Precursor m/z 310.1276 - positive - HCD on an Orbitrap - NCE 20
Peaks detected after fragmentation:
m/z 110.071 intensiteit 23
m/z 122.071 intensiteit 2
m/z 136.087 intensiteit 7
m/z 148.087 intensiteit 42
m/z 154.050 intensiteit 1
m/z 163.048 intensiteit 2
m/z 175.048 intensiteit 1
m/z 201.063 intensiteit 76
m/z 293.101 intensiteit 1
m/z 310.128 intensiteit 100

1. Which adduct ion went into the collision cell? [M+H]+
2. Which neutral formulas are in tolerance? C9H20N5O5P (+0.4 ppm), C14H14F3N5 (+0.6 ppm), C13H21F2NO3S (-2.3 ppm); 12 CHNOPSFCl formulas within 5 ppm
3. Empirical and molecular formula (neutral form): C14H14F3N5
4. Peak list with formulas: 201.063 C9H8F3N2+; 148.087 C8H10N3+; 110.071 C5H8N3+
5. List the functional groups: pyridine; pyrimidine; trifluoromethyl
6. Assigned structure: Cc1cc(NC2CN(c3cc(C(F)(F)F)ccn3)C2)ncn1
